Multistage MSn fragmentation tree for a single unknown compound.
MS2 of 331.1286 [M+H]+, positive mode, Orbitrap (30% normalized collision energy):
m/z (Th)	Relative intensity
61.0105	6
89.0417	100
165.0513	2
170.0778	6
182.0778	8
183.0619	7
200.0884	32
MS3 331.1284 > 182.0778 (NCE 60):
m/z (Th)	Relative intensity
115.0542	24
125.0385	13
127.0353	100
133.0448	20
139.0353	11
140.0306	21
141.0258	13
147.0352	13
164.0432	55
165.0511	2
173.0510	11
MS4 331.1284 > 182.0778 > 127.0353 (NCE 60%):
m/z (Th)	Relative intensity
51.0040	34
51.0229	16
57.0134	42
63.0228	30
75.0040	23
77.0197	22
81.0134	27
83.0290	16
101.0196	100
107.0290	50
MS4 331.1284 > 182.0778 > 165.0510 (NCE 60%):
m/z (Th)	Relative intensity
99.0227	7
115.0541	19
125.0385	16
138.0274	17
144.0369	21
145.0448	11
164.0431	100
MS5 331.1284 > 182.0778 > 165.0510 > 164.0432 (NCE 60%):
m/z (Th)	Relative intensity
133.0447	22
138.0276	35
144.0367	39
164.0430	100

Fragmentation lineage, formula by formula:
C15H21F2N2O2S+ -(C5H11NO2S)-> C10H10F2N+ -(C3H5N)-> C7H5F2+
C15H21F2N2O2S+ -(C5H11NO2S)-> C10H10F2N+ -(H3N)-> C10H7F2+ -(H)-> C10H6F2+
Formula	C15H20F2N2O2S
Smiles	CSCC(C)NC(=O)NC1CCOC1c1ccc(F)c(F)c1
